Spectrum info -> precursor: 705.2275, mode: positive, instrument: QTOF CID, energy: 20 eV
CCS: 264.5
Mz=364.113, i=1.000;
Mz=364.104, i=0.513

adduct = [2M+Na]+
formula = C18H19N3O2S
